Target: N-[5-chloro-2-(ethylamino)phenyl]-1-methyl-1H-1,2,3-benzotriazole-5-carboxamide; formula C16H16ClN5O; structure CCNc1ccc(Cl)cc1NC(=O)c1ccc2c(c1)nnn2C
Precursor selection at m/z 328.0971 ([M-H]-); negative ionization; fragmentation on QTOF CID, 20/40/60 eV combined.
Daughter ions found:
strong (>30%): 254.050 328.098 [C16H15ClN5O-]
medium (5-30%): 90.036 [C6H4N-] 131.026 [C7H3N2O-] 151.007 [C7H4ClN2-] 167.002 [C7H4ClN2O-] 195.033 [C9H8ClN2O-] 218.073
weak (<5%): 89.027 [C6H3N-] 165.993 226.030 239.026 255.070 282.055 [C14H9ClN5-] 300.092 310.087 [C16H13ClN5-]
